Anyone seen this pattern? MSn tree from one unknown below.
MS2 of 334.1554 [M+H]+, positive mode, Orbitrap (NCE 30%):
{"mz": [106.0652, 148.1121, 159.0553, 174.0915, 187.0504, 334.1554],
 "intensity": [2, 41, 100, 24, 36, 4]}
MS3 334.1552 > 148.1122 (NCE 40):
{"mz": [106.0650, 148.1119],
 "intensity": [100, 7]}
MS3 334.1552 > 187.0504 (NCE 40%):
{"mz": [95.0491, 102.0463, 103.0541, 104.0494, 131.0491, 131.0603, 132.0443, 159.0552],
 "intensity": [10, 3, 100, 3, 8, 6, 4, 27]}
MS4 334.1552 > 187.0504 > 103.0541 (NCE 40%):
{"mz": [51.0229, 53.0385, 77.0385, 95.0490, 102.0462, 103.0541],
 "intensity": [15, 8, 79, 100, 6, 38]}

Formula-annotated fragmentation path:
C20H20N3O2+ -(C10H6N2O2)-> C10H14N+
C20H20N3O2+ -(C10H13N)-> C10H7N2O2+ -(C2N2O2)-> C8H7+
Q: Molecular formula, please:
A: C20H19N3O2
Q: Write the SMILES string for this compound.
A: O=C(Cc1n[nH]c(=O)c2ccccc12)N1CC(C)Cc2ccccc21
